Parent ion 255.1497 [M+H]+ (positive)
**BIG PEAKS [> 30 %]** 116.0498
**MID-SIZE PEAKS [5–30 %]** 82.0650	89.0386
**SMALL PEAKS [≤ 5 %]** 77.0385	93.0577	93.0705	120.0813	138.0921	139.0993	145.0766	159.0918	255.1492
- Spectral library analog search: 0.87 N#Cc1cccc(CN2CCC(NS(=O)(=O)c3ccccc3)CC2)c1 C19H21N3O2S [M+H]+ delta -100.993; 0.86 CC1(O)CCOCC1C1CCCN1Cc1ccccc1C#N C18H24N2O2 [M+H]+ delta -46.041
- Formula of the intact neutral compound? C16H18N2O
- 2D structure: N#Cc1ccc(CN2CC3C4CCC(O4)C3C2)cc1
- Which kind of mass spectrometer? Bruker timsTOF Pro 2
- Collision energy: 40 eV
- Collision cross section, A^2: 163.2
